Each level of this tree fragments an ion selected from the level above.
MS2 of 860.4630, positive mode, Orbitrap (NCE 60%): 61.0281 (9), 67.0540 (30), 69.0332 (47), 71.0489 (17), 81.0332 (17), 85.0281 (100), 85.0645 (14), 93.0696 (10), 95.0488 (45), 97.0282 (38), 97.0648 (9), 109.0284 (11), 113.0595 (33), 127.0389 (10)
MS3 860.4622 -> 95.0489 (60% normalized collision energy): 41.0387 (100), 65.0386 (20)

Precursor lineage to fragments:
C42H70NO17+ -(C36H63NO16)-> C6H7O+
1. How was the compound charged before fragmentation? [M+NH4]+
2. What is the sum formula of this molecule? C42H66O17
3. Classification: Lipids and lipid-like molecules > Steroids and steroid derivatives > Steroid lactones
4. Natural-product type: Terpenoids; Steroids
5. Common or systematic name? Echujin
6. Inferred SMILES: C12CCC3CC(OC4CC(OC)C(OC5OC(COC6OC(CO)C(O)C(O)C6O)C(O)C(O)C5O)C(C)O4)CCC3(C)C1CCC1(C)C(C3=CC(=O)OC3)CCC21O
7. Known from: Nerium oleander
